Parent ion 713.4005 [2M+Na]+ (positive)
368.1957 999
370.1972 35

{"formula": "C19H27N3O3", "precursor_ion": "C38H54N6NaO6+", "instrument": "Bruker timsTOF Pro 2", "collision_energy": "60 eV", "ccs": "270.1"}
